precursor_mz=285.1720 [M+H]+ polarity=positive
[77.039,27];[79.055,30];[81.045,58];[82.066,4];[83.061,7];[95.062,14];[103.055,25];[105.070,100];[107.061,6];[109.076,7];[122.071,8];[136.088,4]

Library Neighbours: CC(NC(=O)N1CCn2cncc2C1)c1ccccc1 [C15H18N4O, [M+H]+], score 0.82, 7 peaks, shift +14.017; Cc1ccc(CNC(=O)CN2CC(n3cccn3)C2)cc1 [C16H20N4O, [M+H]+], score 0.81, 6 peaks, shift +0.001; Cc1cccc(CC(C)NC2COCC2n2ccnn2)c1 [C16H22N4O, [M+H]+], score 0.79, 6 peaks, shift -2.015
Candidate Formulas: C15H25ClN2O (-2.9 ppm), C16H20N4O (+3.6 ppm), C11H26FN2O3P (-6.3 ppm); 16 CHNOPSFCl formulas within 10 ppm
Formula: C16H20N4O
Fragments: 105.070 C8H9+; 103.055 C8H7+; 81.045 C4H5N2+; 79.055 C6H7+; 77.039 C6H5+
Diagnostic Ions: 77.039 = phenyl
Groups: amide; tertiary amine; benzene ring; imidazole
Smiles: Cc1cccc(CNC(=O)CN2CCn3cncc3C2)c1
Instrument: Bruker timsTOF Pro 2
Collision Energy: 60 eV
Ccs: 165.8
